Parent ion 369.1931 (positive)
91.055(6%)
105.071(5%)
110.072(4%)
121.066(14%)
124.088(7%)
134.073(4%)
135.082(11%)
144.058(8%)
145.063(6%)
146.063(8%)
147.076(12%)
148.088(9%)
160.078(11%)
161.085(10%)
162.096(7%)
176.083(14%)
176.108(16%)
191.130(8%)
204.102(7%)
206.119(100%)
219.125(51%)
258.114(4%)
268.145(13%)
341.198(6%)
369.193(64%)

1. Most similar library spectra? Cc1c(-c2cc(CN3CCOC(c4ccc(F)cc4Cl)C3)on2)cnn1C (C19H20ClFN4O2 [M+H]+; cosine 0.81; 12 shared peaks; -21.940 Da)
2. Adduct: [M+H]+
3. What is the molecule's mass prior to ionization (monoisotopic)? 368.1848
4. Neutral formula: C20H24N4O3
5. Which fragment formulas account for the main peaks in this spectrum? 219.125 C11H15N4O+, 206.119 C12H16NO2+, 176.108 C11H14NO+, 176.083 C9H10N3O+, 121.066 C8H9O+
6. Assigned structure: COc1cccc(C2CN(Cc3cc(-c4cnn(C)c4C)no3)CCO2)c1
7. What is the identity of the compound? 4-{[3-(1,5-dimethyl-1H-pyrazol-4-yl)-1,2-oxazol-5-yl]methyl}-2-(3-methoxyphenyl)morpholine
8. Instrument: Bruker timsTOF Pro 2
9. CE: 20/40/60 eV combined
10. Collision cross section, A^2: 201.6
